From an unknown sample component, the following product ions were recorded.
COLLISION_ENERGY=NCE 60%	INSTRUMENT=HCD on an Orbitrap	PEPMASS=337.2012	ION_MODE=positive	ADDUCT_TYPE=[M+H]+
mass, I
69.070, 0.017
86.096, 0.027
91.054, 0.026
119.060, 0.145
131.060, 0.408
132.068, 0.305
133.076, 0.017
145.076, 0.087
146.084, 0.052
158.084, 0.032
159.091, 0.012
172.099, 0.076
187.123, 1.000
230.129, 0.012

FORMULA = C20H24N4O
SMILES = CCC(C)C(NC(=O)NCc1ccccc1)c1nc2ccccc2[nH]1
